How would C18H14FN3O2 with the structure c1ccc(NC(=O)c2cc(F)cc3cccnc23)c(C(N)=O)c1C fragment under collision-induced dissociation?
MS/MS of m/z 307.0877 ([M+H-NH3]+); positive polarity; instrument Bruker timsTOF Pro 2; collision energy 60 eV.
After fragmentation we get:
99.023 5 C8H3+
100.019 3 C7H2N+
119.030 7
126.034 32 C9H4N+
146.041 100 C9H5FN+
154.041 8
174.036 28 C10H5FNO+
CCS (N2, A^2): 164.4
